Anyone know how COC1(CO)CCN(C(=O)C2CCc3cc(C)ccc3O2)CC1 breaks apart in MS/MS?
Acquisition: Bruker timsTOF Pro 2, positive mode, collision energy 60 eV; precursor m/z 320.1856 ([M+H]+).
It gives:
# m/z;Intensität
91.055;77
96.081;18
103.055;15
114.092;17
117.071;35
119.086;100
132.058;23
147.081;46
